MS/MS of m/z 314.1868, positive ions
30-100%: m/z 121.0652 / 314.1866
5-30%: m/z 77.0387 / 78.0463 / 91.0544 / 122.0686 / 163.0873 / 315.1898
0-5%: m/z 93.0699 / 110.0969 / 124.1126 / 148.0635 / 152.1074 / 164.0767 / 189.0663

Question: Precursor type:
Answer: [M+H]+
Question: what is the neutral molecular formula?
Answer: C18H23N3O2
Question: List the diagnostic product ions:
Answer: 121.0652 = methoxybenzyl, 91.0544 = benzyl/tropylium, 77.0387 = phenyl
Question: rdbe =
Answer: 9
Question: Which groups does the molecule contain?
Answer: methoxy, secondary amine, benzene ring, piperidine, pyrrolidine
Question: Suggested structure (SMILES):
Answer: COc1ccc(Cc2noc(CC3CC4CCC(C3)N4)n2)cc1
Question: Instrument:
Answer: Bruker timsTOF Pro 2
Question: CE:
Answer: 20/40/60 eV combined
Question: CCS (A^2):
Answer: 166.3
